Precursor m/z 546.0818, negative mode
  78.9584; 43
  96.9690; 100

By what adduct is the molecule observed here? [M-H]-
Uncharged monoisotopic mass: 547.0891
From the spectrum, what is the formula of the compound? C23H20F2N5O5PS
Which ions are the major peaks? 96.9690 H2O4P-; 78.9584 O3P-
Connectivity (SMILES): CC(c1nc(-c2ccc(C#N)cc2)cs1)C(Cn1cncn1)(OCOP(=O)(O)O)c1ccc(F)cc1F
What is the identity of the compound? Fosravuconazole
Instrument: Orbitrap ID-X
CE: 20% (normalized)
